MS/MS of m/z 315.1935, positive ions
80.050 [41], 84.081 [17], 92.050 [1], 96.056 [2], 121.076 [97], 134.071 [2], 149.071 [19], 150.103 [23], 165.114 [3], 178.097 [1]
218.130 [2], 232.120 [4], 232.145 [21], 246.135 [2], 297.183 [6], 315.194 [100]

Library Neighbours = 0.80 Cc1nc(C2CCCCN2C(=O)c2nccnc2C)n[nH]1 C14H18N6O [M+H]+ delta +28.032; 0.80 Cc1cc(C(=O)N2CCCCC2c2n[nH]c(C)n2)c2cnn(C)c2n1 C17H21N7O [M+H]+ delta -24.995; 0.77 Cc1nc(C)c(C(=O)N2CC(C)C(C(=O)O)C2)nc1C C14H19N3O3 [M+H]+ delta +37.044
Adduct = [M+H]+
Neutral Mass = 314.1855
Formula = C16H22N6O
Smiles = c1(C)nc(C2CCCCN2C(=O)c2nc(C)c(C)nc2C)n[nH]1
Instrument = Bruker timsTOF Pro 2
Collision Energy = stepped 20/40/60 eV
Ccs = 174.1
